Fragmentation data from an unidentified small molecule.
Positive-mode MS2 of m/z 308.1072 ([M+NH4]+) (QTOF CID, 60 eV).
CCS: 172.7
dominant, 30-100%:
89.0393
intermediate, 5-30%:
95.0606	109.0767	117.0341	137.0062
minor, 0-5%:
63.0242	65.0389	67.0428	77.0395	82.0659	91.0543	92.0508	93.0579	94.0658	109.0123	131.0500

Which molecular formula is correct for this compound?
C14H14N2O3S
Structure, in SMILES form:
CC1(C)CC1(C#N)NS(=O)(=O)c1cccc2ccoc12
Which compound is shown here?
N-(1-cyano-2,2-dimethylcyclopropyl)-1-benzofuran-7-sulfonamide
